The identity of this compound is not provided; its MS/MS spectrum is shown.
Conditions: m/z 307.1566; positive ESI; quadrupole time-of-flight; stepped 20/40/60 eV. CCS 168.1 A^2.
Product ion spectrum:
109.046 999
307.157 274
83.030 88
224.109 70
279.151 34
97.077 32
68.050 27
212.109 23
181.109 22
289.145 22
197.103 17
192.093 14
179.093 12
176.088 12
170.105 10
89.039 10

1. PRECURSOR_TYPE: [M+H]+
2. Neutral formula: C15H19FN4O2
3. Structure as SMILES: Cn1cc(CN(CCCC(=O)O)Cc2ccc(F)cc2)nn1
